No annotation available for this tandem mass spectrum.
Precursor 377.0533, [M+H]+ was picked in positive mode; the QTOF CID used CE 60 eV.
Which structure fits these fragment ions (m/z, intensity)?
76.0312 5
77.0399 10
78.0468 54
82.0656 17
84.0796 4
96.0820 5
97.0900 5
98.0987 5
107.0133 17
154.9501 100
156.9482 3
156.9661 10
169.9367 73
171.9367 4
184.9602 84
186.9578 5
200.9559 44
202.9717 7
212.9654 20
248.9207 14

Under [M+H]+, neutral M equals 377.0533 - 1.0073 = 376.0460 Da.
The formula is C14H21BrN2O3S (+1.1 ppm, RDBE 5).
Can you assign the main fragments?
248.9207 C7H6BrO3S+, loss of C7H16N2
184.9602 C7H6BrO+, loss of C7H16N2O2S
169.9367 C6H3BrO+, loss of C8H19N2O2S
156.9661 C6H6Br+, loss of C8H16N2O3S
154.9501 C6H4Br+, loss of C8H18N2O3S
82.0656 C5H8N+, loss of C9H14BrNO3S
78.0468 C6H6+, loss of C8H16BrN2O3S
77.0399 C6H5+, loss of C8H17BrN2O3S; phenyl
76.0312 C6H4+, loss of C8H18BrN2O3S
Putative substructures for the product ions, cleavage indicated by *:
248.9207 *S(=O)(=O)c1ccc(OC)c(Br)c1
184.9602 *c1ccc(OC)c(Br)c1
169.9367 *Oc1ccc(*)cc1Br
156.9661 *c1ccc(*)c(Br)c1
We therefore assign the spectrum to CNCC1CCCN(S(=O)(=O)c2ccc(OC)c(Br)c2)C1, a compound of formula C14H21BrN2O3S.
